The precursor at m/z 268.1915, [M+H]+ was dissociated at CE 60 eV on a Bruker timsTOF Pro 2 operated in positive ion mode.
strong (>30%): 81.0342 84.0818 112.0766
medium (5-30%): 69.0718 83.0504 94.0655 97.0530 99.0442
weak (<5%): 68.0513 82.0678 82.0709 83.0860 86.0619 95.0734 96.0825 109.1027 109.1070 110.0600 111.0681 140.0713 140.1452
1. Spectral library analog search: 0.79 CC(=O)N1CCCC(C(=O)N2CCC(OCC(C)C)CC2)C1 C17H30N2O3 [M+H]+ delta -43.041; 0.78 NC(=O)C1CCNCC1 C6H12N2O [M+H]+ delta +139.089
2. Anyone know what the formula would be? C15H25NO3
3. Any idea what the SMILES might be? C1C(C(=O)O)CC1C(=O)N(C)C(C)C1CCCCC1
